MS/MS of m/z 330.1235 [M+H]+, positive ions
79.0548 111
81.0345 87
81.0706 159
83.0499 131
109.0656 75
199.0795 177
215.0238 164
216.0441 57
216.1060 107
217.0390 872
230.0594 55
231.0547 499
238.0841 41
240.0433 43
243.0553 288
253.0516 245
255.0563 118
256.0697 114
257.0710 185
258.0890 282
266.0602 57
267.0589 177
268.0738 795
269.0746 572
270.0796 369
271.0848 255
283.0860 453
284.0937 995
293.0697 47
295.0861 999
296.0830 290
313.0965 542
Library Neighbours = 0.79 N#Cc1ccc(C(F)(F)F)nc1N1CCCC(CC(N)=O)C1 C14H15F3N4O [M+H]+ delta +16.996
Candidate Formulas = C15H15F4N3O (+3.3 ppm), C9H17F2N5O6 (+4.7 ppm), C16H11N9 (+7.5 ppm); 56 CHNOPSFCl formulas within 10 ppm
Formula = C15H15F4N3O
Fragments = 313.0965 C15H13F4N2O+, 295.0861 C15H11F4N2+, 284.0937 C14H12F4N2+, 268.0738 C14H10F4N+, 217.0390 C9H5F4N2+
Neutral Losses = H3N (ammonia) to 313.0965
Groups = amide, aniline nitrogen, nitrile, benzene ring, piperidine, trifluoromethyl, aryl fluoride
Smiles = N#Cc1cc(F)c(C(F)(F)F)cc1N1CCCC(CC(N)=O)C1
Instrument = Bruker timsTOF Pro 2
Collision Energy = 40 eV
